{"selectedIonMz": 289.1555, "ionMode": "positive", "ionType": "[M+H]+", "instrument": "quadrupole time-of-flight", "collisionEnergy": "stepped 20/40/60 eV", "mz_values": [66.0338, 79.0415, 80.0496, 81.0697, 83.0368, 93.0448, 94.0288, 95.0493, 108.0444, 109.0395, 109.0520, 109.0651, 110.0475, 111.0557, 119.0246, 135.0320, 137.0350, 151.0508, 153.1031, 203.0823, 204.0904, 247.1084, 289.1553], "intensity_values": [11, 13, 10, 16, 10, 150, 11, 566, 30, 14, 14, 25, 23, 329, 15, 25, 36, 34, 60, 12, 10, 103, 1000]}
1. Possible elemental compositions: C16H20N2O3 (+2.9 ppm), C12H24F3O2P (+5.6 ppm), C10H21N6O2P (+6.5 ppm), C16H20F4 (-6.6 ppm); 21 CHNOPSFCl formulas within 10 ppm
2. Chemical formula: C16H20N2O3
3. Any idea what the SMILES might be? CCCn1cc(NC(=O)CCc2ccc(C)o2)ccc1=O
